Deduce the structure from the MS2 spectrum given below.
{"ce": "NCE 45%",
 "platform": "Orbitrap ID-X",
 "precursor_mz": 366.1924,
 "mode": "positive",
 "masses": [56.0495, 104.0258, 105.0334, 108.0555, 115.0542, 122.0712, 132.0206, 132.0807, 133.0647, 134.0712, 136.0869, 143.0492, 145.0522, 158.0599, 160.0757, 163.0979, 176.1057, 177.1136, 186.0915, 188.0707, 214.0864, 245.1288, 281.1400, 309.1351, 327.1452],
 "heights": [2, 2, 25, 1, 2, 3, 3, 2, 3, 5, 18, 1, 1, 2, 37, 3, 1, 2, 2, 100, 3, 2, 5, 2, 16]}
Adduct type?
[M+H]+
What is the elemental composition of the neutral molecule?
C20H23N5O2
What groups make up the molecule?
amide; benzene ring
Annotated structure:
O=C(NC1CC1)c1ccc(C(=O)N2CCCN(c3cccnn3)CC2)cc1
